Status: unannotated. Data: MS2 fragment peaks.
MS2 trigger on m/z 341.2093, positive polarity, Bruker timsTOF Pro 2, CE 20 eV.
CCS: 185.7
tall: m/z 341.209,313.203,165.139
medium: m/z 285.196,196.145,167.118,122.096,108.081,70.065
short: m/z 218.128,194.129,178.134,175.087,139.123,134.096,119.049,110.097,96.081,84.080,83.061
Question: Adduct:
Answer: [M+H]+
Question: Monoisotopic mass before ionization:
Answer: 340.2012
Question: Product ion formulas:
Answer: 167.118 C9H15N2O+; 165.139 C10H17N2+; 139.123 C8H15N2+; 122.096 C8H12N+; 110.097 C7H12N+; 108.081 C7H10N+; 70.065 C4H8N+
Question: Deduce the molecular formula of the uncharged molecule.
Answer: C18H24N6O
Question: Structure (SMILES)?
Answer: Cc1ccc(-c2nnn(CC(=O)N3CC4CN(C)CC4(C)C3)n2)cc1
